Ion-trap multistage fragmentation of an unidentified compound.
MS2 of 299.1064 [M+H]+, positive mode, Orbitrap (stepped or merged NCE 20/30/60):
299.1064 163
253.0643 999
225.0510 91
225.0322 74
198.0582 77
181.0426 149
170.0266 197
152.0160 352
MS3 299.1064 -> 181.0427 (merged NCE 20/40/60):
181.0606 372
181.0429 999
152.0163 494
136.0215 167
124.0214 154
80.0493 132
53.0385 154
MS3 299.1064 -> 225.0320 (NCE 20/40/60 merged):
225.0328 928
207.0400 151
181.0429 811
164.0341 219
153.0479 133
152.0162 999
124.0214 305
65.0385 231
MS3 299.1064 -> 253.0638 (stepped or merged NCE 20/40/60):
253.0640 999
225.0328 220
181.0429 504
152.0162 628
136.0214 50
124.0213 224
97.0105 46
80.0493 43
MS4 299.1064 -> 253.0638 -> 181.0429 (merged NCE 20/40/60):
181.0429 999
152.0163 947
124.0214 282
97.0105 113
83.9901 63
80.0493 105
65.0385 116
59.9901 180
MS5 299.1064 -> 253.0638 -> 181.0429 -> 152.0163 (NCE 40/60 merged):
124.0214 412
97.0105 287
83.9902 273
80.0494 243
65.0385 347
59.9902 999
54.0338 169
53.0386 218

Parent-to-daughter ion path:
C13H19N2O4S+ -(C5H10O3)-> C8H9N2OS+
C13H19N2O4S+ -(C4H10O)-> C9H9N2O3S+
C13H19N2O4S+ -(C2H6O)-> C11H13N2O3S+ -(C3H4O2)-> C8H9N2OS+ -(CH3N)-> C7H6NOS+
Elemental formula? C13H18N2O4S. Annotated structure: CCOC(=O)c1c(N)sc2c1CCN(C(=O)OCC)C2.
